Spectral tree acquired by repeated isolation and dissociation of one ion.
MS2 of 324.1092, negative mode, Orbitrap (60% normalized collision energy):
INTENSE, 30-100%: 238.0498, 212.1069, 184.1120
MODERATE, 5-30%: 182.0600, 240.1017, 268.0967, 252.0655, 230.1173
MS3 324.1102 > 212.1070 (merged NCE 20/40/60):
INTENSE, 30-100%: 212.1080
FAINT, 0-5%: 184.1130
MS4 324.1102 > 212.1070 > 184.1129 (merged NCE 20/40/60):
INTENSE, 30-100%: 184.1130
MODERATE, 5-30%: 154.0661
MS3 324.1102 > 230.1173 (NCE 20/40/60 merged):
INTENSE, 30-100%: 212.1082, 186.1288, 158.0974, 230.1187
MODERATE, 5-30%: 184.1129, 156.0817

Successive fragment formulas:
C16H14N5O3- -(C2N4O2)-> C14H14NO- -(CO)-> C13H14N-
1. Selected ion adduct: [M-H]-
2. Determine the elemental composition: C16H15N5O3
3. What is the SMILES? CC1n2c(=O)c(C(=O)c3nn[nH]n3)c(O)c3cccc(c32)C1(C)C
